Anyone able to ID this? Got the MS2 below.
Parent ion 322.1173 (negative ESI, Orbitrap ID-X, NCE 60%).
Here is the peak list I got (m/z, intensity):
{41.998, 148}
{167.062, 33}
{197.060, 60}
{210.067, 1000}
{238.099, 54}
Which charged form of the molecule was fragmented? [M-H]-
Best-fit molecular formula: C16H16F3N3O
What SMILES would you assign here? c1(-c2cn3c(n2)CCCC3)cccc(NC(=O)CC(F)(F)F)c1
